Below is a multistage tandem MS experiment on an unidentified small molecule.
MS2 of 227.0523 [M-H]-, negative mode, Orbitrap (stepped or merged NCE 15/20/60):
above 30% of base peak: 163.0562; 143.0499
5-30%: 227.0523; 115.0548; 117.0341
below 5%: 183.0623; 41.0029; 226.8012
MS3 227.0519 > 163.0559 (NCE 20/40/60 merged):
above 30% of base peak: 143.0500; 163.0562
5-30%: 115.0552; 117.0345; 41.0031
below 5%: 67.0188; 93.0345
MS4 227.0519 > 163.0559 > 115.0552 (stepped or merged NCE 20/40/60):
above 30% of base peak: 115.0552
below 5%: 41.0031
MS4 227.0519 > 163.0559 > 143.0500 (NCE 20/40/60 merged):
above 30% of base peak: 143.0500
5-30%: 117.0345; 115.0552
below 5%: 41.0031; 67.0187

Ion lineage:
C11H9F2O3- -(CHFO2)-> C10H8FO- -(CHFO)-> C9H7-
C11H9F2O3- -(CHFO2)-> C10H8FO- -(FH)-> C10H7O-
1. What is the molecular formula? C11H10F2O3
2. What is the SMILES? C(F)(F)C1Oc2ccccc2CC1C(=O)O
